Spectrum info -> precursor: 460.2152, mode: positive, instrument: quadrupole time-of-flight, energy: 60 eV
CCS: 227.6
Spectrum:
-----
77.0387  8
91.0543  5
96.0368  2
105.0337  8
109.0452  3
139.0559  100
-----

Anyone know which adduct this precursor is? [M+H]+. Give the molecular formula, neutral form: C26H26FN5O2. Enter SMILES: COc1ccc(CN2CCN(C(=O)c3cnc4c(cnn4Cc4ccccc4)c3)CC2)cc1F.
